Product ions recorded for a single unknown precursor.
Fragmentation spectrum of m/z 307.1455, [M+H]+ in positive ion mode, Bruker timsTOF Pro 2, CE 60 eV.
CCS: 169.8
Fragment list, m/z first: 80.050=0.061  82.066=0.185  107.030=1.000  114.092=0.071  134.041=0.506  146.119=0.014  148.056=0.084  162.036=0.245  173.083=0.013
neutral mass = 306.1380
precursor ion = C16H20FN2O3+
fragments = 162.036 C9H5FNO+; 134.041 C8H5FN+; 114.092 C6H12NO+; 82.066 C5H8N+
formula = C16H19FN2O3
rdbe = 8
groups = amide; methoxy; benzene ring; indole; pyrrolidine; aryl fluoride
smiles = COCC1CC(OC)CN1C(=O)c1cc2c(F)cccc2[nH]1
name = 4-fluoro-2-[(2S,4R)-4-methoxy-2-(methoxymethyl)pyrrolidine-1-carbonyl]-1H-indole
